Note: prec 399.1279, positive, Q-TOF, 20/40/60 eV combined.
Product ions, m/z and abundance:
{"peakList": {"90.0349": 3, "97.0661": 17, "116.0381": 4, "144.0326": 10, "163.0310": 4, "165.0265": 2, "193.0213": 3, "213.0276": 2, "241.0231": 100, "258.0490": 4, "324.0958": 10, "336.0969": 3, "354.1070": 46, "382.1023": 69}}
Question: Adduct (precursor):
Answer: [M+H]+
Question: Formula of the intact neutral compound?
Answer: C17H17F3N4O4
Question: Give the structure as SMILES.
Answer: NC(=O)C1(CNC(=O)c2cccc(-c3noc(C(F)(F)F)n3)c2)CCOCC1
Question: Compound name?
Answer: 4-[({3-[5-(trifluoromethyl)-1,2,4-oxadiazol-3-yl]phenyl}formamido)methyl]oxane-4-carboxamide
